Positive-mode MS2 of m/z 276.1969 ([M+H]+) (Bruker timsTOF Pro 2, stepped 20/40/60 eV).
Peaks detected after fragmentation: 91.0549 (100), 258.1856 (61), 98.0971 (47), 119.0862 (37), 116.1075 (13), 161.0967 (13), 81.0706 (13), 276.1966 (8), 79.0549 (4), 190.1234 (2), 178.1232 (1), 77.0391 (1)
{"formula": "C17H25NO2", "groups": "amide, alcohol, benzene ring", "smiles": "c1cccc(C(CC)CC(=O)NCC2CCCC2O)c1"}
